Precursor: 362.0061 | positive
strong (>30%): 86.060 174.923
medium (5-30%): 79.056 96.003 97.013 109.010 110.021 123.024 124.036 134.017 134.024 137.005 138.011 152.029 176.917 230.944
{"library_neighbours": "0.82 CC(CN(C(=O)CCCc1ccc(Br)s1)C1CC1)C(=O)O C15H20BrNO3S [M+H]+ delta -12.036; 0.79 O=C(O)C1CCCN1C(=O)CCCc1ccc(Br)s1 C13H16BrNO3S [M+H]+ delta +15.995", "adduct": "[M+H]+", "neutral_mass": "360.9983", "formula": "C13H16BrNO4S", "precursor_ion": "C13H17BrNO4S+", "smiles": "O=C(O)C1CN(C(=O)CCCc2ccc(Br)s2)CCO1", "instrument": "Bruker timsTOF Pro 2", "collision_energy": "60 eV", "ccs": "236.8"}
